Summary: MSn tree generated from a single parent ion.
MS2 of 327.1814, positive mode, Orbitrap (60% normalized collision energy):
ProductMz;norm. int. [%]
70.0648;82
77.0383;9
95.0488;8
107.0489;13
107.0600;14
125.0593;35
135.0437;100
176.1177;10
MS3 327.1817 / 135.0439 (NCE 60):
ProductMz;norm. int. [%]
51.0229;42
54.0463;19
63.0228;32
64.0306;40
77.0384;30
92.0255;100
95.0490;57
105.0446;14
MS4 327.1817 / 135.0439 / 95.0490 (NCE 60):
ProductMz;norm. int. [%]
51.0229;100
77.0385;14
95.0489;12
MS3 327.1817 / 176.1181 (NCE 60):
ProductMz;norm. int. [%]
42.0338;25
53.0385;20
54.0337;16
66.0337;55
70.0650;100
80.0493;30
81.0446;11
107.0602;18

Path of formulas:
C18H23N4O2+, minus C10H16N4 gives C8H7O2+, minus C2O gives C6H7O+
C18H23N4O2+, minus C8H9NO2 gives C10H14N3+
{"adduct": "[M+H]+", "formula": "C18H22N4O2", "smiles": "COc1cccc(C(=O)NCc2nc(C)cc(N3CCCC3)n2)c1"}
